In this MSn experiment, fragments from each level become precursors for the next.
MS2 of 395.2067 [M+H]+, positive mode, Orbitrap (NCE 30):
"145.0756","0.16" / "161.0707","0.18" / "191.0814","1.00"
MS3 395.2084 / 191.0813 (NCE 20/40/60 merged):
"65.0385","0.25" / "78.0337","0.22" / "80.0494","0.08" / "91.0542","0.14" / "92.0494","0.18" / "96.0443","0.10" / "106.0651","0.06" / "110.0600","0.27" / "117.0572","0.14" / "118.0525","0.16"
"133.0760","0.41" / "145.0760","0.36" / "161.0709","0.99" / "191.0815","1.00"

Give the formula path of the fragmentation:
C22H27N4O3+, minus C12H16N2O gives C10H11N2O2+
Q: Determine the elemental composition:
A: C22H26N4O3
Q: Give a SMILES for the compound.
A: Cc1ccc(N2CCCC(NC(=O)c3cccnc3N3CCOCC3)C2=O)cc1
